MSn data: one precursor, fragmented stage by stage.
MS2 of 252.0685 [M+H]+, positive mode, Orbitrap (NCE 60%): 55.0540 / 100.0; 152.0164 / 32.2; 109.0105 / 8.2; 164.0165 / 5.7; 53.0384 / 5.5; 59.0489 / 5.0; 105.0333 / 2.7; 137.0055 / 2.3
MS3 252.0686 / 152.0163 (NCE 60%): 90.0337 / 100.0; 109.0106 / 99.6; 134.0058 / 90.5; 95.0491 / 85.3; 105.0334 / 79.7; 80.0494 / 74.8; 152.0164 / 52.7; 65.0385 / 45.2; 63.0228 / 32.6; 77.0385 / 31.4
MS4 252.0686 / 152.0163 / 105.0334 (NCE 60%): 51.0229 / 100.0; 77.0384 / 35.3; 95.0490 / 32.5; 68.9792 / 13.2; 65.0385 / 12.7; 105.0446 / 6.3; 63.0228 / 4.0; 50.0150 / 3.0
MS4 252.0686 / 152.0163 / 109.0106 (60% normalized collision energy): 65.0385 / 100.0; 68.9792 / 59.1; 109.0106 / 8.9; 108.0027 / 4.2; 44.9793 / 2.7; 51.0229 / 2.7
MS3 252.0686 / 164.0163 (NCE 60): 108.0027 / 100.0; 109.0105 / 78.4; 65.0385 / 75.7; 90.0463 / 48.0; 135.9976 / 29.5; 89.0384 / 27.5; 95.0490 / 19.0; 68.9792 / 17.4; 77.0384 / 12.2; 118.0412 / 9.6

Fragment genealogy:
C12H14NO3S+, minus C5H8O2 gives C7H6NOS+, minus HNS gives C7H5O+
C12H14NO3S+, minus C5H8O2 gives C7H6NOS+, minus CHNO gives C6H5S+
C12H14NO3S+, minus C4H8O2 gives C8H6NOS+
formula	C12H13NO3S
smiles	CC(C)C(C(=O)O)n1sc2ccccc2c1=O
